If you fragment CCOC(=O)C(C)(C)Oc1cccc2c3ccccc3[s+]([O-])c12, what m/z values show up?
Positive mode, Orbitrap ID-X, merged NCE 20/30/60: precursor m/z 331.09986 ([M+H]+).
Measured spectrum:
m/z          I(rel)
59.04907     14
87.08033     3
171.02624    100
172.03394    4
199.02139    92
200.02899    27
217.03205    89
331.10021    16
